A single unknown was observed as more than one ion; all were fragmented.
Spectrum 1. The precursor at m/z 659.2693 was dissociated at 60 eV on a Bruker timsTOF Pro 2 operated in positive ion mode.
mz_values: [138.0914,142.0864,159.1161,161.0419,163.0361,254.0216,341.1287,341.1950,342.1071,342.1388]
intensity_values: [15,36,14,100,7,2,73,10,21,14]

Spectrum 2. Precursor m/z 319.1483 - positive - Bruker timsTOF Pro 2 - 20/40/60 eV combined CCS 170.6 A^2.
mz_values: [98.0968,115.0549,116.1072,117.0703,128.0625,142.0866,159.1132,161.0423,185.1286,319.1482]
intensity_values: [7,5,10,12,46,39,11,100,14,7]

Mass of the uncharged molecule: 318.1400 from 659.2693 as [2M+Na]+, 318.1410 from 319.1483 as [M+H]+.
FORMULA	C17H22N2O2S
FRAGMENTS	from the [M+H]+ precursor, 185.1286 C9H17N2O2+, 161.0423 C10H9S+, 159.1132 C7H15N2O2+, 142.0866 C7H12NO2+, 116.1072 C6H14NO+
SMILES	CC(NC(=O)N1CCCC(CO)C1)c1csc2ccccc12
NAME	N-[1-(1-benzothiophen-3-yl)ethyl]-3-(hydroxymethyl)piperidine-1-carboxamide
